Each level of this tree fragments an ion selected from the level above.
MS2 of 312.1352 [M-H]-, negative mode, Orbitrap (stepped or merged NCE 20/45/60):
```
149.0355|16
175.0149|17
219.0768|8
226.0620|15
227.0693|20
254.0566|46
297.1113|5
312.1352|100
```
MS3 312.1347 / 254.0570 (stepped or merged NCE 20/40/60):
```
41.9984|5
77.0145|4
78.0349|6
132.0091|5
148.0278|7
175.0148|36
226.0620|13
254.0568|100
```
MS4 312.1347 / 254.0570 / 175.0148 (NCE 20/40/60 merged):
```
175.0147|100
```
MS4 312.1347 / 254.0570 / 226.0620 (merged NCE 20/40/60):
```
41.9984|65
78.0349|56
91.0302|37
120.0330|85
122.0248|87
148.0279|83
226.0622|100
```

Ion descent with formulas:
C17H18N3O3-, minus C4H10 gives C13H8N3O3-, minus CO gives C12H8N3O2-
Which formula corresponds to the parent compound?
C17H19N3O3
2D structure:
COc1cc(NC(=O)c2cccnc2)ccc1NC(=O)C(C)C
